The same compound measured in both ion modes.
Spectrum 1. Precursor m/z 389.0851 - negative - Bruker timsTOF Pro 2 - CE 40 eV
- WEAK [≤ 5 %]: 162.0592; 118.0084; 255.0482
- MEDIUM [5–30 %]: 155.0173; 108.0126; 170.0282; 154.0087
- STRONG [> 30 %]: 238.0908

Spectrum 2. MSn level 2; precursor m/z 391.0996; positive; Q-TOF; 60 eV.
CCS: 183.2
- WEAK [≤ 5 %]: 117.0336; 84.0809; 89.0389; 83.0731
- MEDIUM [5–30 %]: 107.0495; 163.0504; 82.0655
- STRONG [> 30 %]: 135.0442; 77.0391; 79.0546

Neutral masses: 390.0924 from 389.0851 as [M-H]-, 390.0923 from 391.0996 as [M+H]+.
Question: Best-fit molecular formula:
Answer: C15H22N2O6S2
Question: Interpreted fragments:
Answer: from the [M-H]- precursor, 238.0908 C12H16NO2S-; 170.0282 C7H8NO2S-; 155.0173 C7H7O2S-; 154.0087 C7H6O2S-; 108.0126 C2H6NO2S-
Question: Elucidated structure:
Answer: Cc1cc(S(=O)(=O)N2CCCC(S(=O)(=O)N(C)C)C2)ccc1C(=O)O
